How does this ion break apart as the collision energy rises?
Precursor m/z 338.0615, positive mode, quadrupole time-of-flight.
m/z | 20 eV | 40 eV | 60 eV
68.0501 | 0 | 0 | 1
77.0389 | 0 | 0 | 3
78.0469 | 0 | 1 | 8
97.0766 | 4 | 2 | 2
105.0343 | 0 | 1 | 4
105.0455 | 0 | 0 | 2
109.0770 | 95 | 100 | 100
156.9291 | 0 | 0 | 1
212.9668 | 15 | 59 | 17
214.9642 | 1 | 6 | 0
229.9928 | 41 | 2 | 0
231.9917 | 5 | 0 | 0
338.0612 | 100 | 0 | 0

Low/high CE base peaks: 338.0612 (C13H17BrN5O+) / 109.0770 (C6H9N2+).
Q: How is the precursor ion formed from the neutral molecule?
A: [M+H]+
Q: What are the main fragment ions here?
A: 229.9928 C7H9BrN3O+, 212.9668 C7H6BrN2O+, 109.0770 C6H9N2+
Q: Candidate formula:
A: C13H16BrN5O
Q: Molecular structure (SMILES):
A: Cc1nc(CNC(=O)c2[nH]nc(C3CC3)c2Br)[nH]c1C
